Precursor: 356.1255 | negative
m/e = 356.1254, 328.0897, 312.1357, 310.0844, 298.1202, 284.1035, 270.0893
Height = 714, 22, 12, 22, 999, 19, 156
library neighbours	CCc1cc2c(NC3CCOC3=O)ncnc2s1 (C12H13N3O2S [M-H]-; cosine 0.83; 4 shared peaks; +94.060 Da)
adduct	[M-H]-
formula	C18H19N3O5
precursor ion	C18H18N3O5-
fragments	298.1202 C16H16N3O3-, 270.0893 C14H12N3O3-
smiles	CCOc1ncnc2c1CN(C(=O)c1cccc(OCC(=O)O)c1)CC2
instrument	Bruker timsTOF Pro 2
collision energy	20 eV
ccs	180.7
